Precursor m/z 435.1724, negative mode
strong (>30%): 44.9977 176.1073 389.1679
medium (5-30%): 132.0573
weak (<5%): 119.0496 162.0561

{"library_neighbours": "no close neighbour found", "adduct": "[M+HCOO]-", "formula": "C21H24F2N2O3", "fragments": "389.1679 C21H23F2N2O3-, 176.1073 C11H14NO-, 132.0573 C9H8O-", "smiles": "CC(NC(=O)N1CCC(c2ccc(O)cc2)CC1)c1cccc(OC(F)F)c1", "instrument": "Orbitrap ID-X", "collision_energy": "stepped or merged NCE 15/20/60"}
